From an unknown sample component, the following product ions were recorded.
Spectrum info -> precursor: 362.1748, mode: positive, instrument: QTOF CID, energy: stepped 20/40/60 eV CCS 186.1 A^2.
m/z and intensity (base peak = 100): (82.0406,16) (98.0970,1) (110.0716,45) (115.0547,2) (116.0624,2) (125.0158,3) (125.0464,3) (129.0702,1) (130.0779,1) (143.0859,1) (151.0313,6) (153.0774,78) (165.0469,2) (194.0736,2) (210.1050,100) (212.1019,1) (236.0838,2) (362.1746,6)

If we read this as [M+H]+, the neutral should be 362.1748 - 1.0073 = 361.1675 Da.
Candidates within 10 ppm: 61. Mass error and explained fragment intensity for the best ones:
C13H21F2N7O3 +0.4 ppm, 99%
C18H24ClN5O +1.6 ppm, 99%
C16H20FN7O2 +3.5 ppm, 100%
Coverage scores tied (C18H24ClN5O, C16H20FN7O2); formula set to C18H24ClN5O (+1.6 ppm, RDBE 9).
Candidate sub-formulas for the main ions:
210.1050 C12H17ClN+, loss of C6H8N4O
153.0774 C6H9N4O+, loss of C12H16ClN
151.0313 C9H8Cl+, loss of C9H17N5O
110.0716 C5H8N3+, loss of C13H17ClN2O
82.0406 C3H4N3+, loss of C15H21ClN2O
Substructures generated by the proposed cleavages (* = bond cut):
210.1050 *N1CCC(C)(c2cccc(Cl)c2)CC1
153.0774 *C(=O)NCc1ncnn1CC
110.0716 *Cc1ncnn1CC
Annotated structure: 4-(3-chlorophenyl)-N-[(1-ethyl-1H-1,2,4-triazol-5-yl)methyl]-4-methylpiperidine-1-carboxamide (C18H24ClN5O), n1cnn(CC)c1CNC(=O)N1CCC(C)(c2cccc(Cl)c2)CC1
Isomeric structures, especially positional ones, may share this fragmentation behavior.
